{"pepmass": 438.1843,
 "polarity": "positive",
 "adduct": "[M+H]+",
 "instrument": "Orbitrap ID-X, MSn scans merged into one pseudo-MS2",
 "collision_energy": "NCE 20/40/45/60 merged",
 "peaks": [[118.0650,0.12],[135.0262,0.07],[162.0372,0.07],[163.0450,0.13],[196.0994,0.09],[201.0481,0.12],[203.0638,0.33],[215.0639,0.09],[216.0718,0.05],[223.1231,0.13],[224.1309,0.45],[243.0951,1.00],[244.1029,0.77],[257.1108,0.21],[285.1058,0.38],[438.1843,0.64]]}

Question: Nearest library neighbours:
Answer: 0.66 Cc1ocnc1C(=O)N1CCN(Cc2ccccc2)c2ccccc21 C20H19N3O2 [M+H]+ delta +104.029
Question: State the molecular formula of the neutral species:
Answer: C24H27N3O3S
Question: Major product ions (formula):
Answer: 285.1058 C16H17N2OS+, 257.1108 C15H17N2S+, 244.1029 C14H16N2S+, 243.0951 C14H15N2S+, 215.0639 C12H11N2S+, 203.0638 C11H11N2S+, 201.0481 C11H9N2S+, 118.0650 C8H8N+
Question: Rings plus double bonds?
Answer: 13
Question: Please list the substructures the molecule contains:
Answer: amide; methoxy; thioether; benzene ring
Question: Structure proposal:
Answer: COc1ccc(OC)c(NC(=O)CSC2=NC3(CCCC3)N=C2c2ccc(C)cc2)c1
